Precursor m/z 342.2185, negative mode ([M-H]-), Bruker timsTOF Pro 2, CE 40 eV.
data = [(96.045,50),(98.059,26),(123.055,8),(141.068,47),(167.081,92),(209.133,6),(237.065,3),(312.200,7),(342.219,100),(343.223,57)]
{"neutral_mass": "343.2260", "precursor_ion": "C20H28N3O2-", "fragments": "167.081 C8H11N2O2-; 141.068 C6H9N2O2-; 96.045 C5H6NO-", "formula": "C20H29N3O2", "rdbe": "8", "groups": "amide, lactam, tertiary amine, benzene ring, piperidine", "smiles": "CC1CC(NC(=O)C2CCCC(=O)N2)CC(C)N1Cc1ccccc1", "name": "(2R)-6-oxo-N-[(2R,4r,6S)-1-benzyl-2,6-dimethylpiperidin-4-yl]piperidine-2-carboxamide"}
